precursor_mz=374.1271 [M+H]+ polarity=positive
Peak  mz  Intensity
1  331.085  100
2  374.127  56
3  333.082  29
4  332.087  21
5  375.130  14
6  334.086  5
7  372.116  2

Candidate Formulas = C19H20ClN3O3 (+1.4 ppm), C17H22ClF2N3S (+1.9 ppm), C11H25Cl2N7OS (-5.4 ppm), C16H20FNO8 (+6.8 ppm), C12H19N7O5S (+8.0 ppm); 103 CHNOPSFCl formulas within 10 ppm
Formula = C19H20ClN3O3
Smiles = CN1CCc2nc(C=Cc3cc(Cl)c4c(c3)OCCCO4)[nH]c(=O)c2C1
Instrument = Bruker timsTOF Pro 2
Collision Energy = 20 eV
Ccs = 204.6
